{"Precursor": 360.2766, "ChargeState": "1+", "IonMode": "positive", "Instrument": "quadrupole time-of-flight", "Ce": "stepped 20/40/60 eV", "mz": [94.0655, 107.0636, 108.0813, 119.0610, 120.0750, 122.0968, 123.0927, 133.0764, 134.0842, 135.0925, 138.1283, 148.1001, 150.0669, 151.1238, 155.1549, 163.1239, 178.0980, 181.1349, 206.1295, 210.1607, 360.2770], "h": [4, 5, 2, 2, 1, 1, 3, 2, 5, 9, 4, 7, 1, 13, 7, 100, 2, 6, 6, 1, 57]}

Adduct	[M+H]+
Neutral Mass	359.2685
Precursor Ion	C20H34N5O+
Fragments	163.1239 C10H15N2+; 151.1238 C9H15N2+; 135.0925 C8H11N2+
Formula	C20H33N5O
Rdbe	7
Groups	tertiary amine; aniline nitrogen; urea; pyridine; piperidine
Smiles	CCN(CC)c1ccc(CNC(=O)NC2CCN(CC3CC3)CC2)cn1
